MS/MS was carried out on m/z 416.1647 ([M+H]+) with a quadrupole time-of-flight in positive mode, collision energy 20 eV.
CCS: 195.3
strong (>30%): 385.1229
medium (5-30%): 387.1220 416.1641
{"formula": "C21H25N3O4S", "smiles": "CNC(=O)c1ccc(NC(=O)c2cccc(S(=O)(=O)N3CCCCCC3)c2)cc1", "name": "4-[3-(azepane-1-sulfonyl)benzamido]-N-methylbenzamide"}
